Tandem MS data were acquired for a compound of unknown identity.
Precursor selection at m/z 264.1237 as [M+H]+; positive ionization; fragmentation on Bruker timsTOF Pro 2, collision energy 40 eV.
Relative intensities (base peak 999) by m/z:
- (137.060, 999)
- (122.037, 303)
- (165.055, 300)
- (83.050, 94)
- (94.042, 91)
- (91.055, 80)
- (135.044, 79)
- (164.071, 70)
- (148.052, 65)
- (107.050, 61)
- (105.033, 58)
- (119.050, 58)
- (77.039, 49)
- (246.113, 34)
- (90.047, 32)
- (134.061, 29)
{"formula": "C14H17NO4", "groups": "carboxylic acid; amide; methoxy; benzene ring", "smiles": "COc1cc(CNC(=O)C2CC2C)ccc1C(=O)O"}
